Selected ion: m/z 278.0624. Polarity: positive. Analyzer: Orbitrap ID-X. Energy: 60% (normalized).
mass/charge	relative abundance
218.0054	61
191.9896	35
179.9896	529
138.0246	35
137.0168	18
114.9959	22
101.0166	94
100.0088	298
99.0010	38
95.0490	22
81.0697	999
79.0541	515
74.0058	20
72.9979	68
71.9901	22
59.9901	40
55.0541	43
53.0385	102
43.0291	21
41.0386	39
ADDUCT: [M+H]+
FORMULA: C9H15N3O3S2
SMILES: NS(=O)(=O)c1cnc(NC2CCCC(O)C2)s1
